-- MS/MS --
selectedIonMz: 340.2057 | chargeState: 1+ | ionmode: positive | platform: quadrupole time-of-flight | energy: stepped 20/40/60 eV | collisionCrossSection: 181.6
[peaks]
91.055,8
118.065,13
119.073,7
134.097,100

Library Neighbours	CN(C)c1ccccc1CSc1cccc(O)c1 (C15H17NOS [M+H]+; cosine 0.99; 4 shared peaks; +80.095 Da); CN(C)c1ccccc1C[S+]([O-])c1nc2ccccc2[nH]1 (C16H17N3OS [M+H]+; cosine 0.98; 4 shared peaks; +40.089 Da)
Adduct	[M+H]+
Neutral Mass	339.1980
Candidate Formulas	C10H29N9S2 (-0.9 ppm), C17H29N3O2S (+1.1 ppm), C15H34NO3PS (-3.8 ppm), C14H31Cl2N5 (+8.2 ppm), C15H28F3N3S (+8.3 ppm); 26 CHNOPSFCl formulas within 10 ppm
Formula	C17H29N3O2S
Groups	tertiary amine; aniline nitrogen; sulfonamide; benzene ring; piperidine
Smiles	CCCS(=O)(=O)NC1CCN(Cc2ccccc2N(C)C)CC1
